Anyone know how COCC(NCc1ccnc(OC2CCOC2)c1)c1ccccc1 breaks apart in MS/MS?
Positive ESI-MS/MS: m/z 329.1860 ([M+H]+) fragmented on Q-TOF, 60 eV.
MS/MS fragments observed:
over 30%	103.055	77.039
5 to 30%	91.055	105.071	115.055	80.050
up to 5%	96.045
